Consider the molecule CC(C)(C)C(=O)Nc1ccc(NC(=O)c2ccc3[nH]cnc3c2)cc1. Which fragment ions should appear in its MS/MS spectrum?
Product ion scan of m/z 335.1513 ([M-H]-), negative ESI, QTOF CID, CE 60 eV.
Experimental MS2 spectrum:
strong (>30%): 116.0386 [C7H4N2-] 117.0462 [C7H5N2-]
medium (5-30%): 115.0302 [C7H3N2-]
Ion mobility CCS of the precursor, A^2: 196.9
